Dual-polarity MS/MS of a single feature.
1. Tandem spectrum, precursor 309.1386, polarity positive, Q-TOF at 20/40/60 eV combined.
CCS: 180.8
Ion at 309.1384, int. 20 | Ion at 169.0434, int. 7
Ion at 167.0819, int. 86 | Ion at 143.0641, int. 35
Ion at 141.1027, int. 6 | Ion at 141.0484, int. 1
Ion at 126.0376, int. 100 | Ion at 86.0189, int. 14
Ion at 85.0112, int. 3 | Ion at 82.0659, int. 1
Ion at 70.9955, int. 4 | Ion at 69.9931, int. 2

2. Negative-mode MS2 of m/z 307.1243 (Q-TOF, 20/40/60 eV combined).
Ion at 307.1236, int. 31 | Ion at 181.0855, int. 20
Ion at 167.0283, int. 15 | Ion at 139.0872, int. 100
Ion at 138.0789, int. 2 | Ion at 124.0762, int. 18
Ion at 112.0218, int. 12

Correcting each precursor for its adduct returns 308.1313 from 309.1386 as [M+H]+; 308.1316 from 307.1243 as [M-H]-.
1. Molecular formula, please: C14H20N4O2S
2. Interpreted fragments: from the [M+H]+ precursor, 169.0434 C7H9N2OS+, 167.0819 C8H11N2O2+, 143.0641 C6H11N2S+, 141.1027 C7H13N2O+, 126.0376 C6H8NS+
3. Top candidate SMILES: Cc1nc(CNC(=O)Nc2cc(C(C)(C)C)on2)sc1C
